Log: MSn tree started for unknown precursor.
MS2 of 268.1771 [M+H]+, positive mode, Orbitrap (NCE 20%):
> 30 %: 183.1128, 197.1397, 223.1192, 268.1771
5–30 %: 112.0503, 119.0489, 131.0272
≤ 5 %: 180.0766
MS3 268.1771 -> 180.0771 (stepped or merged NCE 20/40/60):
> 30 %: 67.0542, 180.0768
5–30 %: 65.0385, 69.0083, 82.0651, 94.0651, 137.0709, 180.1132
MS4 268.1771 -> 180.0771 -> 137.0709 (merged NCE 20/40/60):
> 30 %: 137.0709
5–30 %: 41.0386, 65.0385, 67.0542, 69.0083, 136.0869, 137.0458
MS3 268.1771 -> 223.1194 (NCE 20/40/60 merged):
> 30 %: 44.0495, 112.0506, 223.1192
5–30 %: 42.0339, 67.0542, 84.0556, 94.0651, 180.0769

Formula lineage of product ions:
C12H22N5O2+ -(C4H12N2)-> C8H10N3O2+ -(CHNO)-> C7H9N2O+
C12H22N5O2+ -(C2H7N)-> C10H15N4O2+
{"formula": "C12H21N5O2", "smiles": "CCNC(=O)N1CCCC(c2nc(N(C)C)no2)C1"}
